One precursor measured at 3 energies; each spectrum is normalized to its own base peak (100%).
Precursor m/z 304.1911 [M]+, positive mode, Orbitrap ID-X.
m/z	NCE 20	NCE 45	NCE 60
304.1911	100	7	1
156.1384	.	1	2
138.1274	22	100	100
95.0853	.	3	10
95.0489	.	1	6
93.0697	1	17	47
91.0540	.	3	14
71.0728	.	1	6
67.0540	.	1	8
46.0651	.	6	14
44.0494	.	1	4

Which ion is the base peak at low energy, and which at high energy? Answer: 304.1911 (C18H26NO3+) and 138.1274 (C9H16N+), respectively.
Fragments: 138.1274 C9H16N+, 95.0853 C7H11+, 93.0697 C7H9+, 91.0540 C7H7+, 46.0651 C2H8N+
Formula: C18H26NO3+
Name: Methylatropine
Smiles: C12CCC(CC(OC(=O)C(CO)c3ccccc3)C1)[N+]2(C)C
